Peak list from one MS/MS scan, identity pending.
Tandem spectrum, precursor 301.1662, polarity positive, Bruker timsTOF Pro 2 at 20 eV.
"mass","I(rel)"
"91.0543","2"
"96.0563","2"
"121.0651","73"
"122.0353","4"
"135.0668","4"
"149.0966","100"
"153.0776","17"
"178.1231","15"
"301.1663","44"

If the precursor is [M+H]+, then M = 301.1662 - 1.0073 = 300.1589 Da.
Elemental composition C16H20N4O2 (+1.0 ppm, RDBE 9), picked from 27 formulas within 10 ppm.
Interpretation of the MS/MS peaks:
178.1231 C11H16NO+, loss of C5H5N3O
153.0776 C6H9N4O+, loss of C10H12O
149.0966 C10H13O+, loss of C6H8N4O
135.0668 C6H7N4+, loss of C10H14O2
122.0353 C5H4N3O+, loss of C11H17NO
121.0651 C8H9O+, loss of C8H12N4O
Final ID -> COc1ccccc1CC(C)N(C)C(=O)c1nccnc1N | C16H20N4O2
